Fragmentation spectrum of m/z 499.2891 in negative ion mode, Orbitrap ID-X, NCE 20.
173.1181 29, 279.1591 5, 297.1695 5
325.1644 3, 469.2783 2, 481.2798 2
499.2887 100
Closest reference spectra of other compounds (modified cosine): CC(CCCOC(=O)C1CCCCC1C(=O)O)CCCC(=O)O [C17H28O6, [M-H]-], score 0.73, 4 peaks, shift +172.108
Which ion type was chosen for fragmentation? [M-H]-
Possible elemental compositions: C31H40N4S (-2.0 ppm), C25H45ClN4O2S (+2.4 ppm), C23H41FN6O3S (+3.8 ppm), C26H44O9 (-4.3 ppm), C20H43ClF2N8S (-4.8 ppm); 69 CHNOPSFCl formulas within 5 ppm
Give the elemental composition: C26H44O9
Q: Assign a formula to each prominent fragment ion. 297.1695 C16H25O5-; 279.1591 C16H23O4-; 173.1181 C9H17O3-
Superclass/class: Lipids and lipid-like molecules > Fatty Acyls > Fatty acids and conjugates
What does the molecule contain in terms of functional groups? carboxylic acid, ester, alcohol, epoxide, long alkyl chain
Annotated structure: CC(=CC(=O)OCCCCCCCCC(=O)O)CC1OCC(CC2OC2C(C)C(C)O)C(O)C1O
Putative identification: Mupirocin
